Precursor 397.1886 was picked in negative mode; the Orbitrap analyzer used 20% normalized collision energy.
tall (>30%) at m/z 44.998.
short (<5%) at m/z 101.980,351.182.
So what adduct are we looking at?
[M+HCOO]-
Neutral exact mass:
352.1899
Candidate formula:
C20H24N4O2
Determine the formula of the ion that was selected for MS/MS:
C21H25N4O4-
Q: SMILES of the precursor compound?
Cc1cnn(-c2ccc(C(=O)N3CCC(NC(=O)C4CC4)CC3)cc2)c1
